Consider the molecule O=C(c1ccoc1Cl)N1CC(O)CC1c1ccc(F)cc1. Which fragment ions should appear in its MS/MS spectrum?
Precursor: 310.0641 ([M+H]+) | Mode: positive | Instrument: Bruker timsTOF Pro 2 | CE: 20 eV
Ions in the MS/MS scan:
128.974 (100)
146.001 (16)
147.061 (18)
149.040 (2)
170.001 (3)
188.011 (22)
214.027 (7)
292.054 (8)
310.065 (33)
CCS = 163.1
